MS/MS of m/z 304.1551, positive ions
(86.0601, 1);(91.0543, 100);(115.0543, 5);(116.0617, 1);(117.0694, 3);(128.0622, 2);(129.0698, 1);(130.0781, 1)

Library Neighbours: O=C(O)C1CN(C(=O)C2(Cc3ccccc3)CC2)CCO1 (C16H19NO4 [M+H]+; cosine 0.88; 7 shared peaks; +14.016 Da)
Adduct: [M+H]+
Formula: C17H21NO4
Groups: carboxylic acid; amide; benzene ring; morpholine
Smiles: O=C(O)C1CN(C(=O)C2(Cc3ccccc3)CCC2)CCO1
Instrument: Bruker timsTOF Pro 2
Collision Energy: 60 eV
Ccs: 163.9
